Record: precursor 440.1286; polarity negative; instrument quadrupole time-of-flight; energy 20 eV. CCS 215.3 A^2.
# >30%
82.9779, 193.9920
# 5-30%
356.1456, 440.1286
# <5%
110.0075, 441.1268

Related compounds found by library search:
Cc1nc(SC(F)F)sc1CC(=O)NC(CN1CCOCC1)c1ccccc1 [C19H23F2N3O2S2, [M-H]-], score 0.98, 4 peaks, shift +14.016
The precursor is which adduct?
[M-H]-
Suggest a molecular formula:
C20H25F2N3O2S2
Which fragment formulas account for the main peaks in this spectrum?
356.1456 C19H22N3O2S-; 193.9920 C6H6F2NS2-; 82.9779 CHF2S-
2D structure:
Cc1ccc(C(CN2CCOCC2)NC(=O)Cc2sc(SC(F)F)nc2C)cc1
